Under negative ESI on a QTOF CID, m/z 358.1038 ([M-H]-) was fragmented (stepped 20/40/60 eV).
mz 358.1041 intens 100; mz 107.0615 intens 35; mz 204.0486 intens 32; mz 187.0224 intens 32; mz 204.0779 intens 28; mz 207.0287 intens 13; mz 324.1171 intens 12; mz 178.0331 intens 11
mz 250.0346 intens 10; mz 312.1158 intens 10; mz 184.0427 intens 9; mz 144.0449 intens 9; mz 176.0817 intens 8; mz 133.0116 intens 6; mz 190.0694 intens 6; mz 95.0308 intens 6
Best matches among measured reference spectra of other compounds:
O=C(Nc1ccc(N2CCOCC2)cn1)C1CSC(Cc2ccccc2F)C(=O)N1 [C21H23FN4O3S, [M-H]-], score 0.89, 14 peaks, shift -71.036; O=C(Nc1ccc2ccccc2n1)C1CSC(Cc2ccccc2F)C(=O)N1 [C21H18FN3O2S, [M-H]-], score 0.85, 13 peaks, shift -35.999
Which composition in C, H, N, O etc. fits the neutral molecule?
C18H18FN3O2S
What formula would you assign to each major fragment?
207.0287 C11H8FOS-, 204.0779 C10H10N3O2-, 204.0486 C11H10NOS-, 187.0224 C11H7OS-, 107.0615 C6H7N2-
SMILES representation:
Cc1ccc(NC(=O)C2CSC(Cc3ccccc3F)C(=O)N2)nc1
